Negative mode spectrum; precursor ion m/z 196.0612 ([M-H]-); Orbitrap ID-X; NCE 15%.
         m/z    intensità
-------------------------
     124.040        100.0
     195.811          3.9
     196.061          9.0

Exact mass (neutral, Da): 197.0688. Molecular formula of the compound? C9H11NO4. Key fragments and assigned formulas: 124.040 C6H6NO2-. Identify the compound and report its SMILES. Cc1cc(O)cc(=O)n1CCC(=O)O.
